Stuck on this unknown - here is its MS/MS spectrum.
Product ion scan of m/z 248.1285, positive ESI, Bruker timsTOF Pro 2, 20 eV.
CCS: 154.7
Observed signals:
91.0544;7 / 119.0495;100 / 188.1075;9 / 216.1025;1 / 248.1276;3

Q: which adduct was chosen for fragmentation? [M+H]+. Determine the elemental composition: C14H17NO3. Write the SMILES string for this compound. COC(=O)C1CCCN1C(=O)c1cccc(C)c1. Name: methyl (2R)-1-(3-methylbenzoyl)pyrrolidine-2-carboxylate.
